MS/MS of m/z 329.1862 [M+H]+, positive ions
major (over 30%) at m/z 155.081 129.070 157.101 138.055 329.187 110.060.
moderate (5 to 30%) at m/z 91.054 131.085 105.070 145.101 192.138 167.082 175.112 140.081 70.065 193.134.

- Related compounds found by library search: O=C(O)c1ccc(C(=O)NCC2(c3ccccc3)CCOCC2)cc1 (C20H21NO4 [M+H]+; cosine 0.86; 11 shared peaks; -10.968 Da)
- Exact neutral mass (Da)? 328.1787
- Molecular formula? C19H24N2O3
- Write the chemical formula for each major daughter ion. 157.101 C12H13+, 155.081 C7H11N2O2+, 138.055 C7H8NO2+, 129.070 C10H9+, 110.060 C6H8NO+
- Structural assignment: Cc1noc(C)c1CC(=O)NCC1(c2ccccc2)CCOCC1
- Instrument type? Orbitrap ID-X
- CE: NCE 30%
